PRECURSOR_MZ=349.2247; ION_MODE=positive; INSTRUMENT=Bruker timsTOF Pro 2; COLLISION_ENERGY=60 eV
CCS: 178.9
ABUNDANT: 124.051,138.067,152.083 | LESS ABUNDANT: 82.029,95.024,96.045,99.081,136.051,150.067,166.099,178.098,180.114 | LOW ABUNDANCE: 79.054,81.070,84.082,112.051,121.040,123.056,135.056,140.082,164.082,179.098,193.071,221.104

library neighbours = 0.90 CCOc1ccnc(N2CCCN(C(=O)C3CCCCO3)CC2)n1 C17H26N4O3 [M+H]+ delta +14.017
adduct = [M+H]+
neutral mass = 348.2161
candidate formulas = C18H28N4O3 (+3.7 ppm), C15H29F5N2O (-7.4 ppm), C13H28F4N4O2 (+7.4 ppm), C11H25FN10O2 (+8.1 ppm), C15H30ClFN6 (-8.7 ppm); 20 CHNOPSFCl formulas within 10 ppm
formula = C18H28N4O3
fragments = 152.083 C7H10N3O+; 138.067 C6H8N3O+; 124.051 C5H6N3O+
smiles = CCOc1ccnc(N2CCCN(C(=O)C3CCCOC3C)CC2)n1
